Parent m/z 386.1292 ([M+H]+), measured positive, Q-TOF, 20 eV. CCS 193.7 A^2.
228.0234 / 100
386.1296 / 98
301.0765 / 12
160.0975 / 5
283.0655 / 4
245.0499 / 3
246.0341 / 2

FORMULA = C18H19N5O3S
FRAGMENTS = 301.0765 C14H13N4O2S+; 283.0655 C14H11N4OS+; 245.0499 C11H9N4OS+; 228.0234 C11H6N3OS+
SMILES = CC(C)NC(=O)OC1CN(C(=O)c2cnn3c(-c4cccs4)ccnc23)C1
